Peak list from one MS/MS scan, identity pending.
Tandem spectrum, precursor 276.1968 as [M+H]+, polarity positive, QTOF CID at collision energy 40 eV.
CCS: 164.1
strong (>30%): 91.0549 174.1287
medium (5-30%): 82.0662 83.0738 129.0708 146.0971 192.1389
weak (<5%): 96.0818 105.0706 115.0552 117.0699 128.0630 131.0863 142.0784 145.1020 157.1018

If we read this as [M+H]+, the neutral should be 276.1968 - 1.0073 = 275.1895 Da.
A 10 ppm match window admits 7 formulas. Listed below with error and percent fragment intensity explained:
C17H25NO2 +3.6 ppm, 99%
C10H22FN7O +9.2 ppm, 53%
C12H23F2N5 -9.6 ppm, 14%
Formula C17H25NO2 matches the most product ion signal (+3.6 ppm, 6 rings plus double bonds).
Candidate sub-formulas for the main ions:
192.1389 C12H18NO+, loss of C5H8O
174.1287 C12H16N+, loss of C5H10O2
146.0971 C10H12N+, loss of C7H14O2
129.0708 C10H9+, loss of C7H17NO2
91.0549 C7H7+, loss of C10H19NO2
83.0738 C5H9N+, loss of C12H17O2
82.0662 C5H8N+, loss of C12H18O2
Fragment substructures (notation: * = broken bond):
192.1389 *N1CCCC(CO)(c2ccccc2)C1
174.1287 *CC1(c2ccccc2)CCCN(*)C1
Answer: C17H25NO2, CCC(C)C(=O)N1CCCC(CO)(c2ccccc2)C1
